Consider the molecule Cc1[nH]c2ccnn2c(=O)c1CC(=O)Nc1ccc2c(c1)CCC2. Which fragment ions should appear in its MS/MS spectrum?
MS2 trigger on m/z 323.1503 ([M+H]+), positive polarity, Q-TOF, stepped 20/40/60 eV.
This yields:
big peaks, over 30%	162.0669 [C8H8N3O+], 190.0612 [C9H8N3O2+]
mid-size peaks, 5 to 30%	106.0656 [C7H8N+], 134.0596 [C8H8NO+], 79.0551
small peaks, up to 5%	77.0404 [C6H5+]
CCS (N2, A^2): 177.9
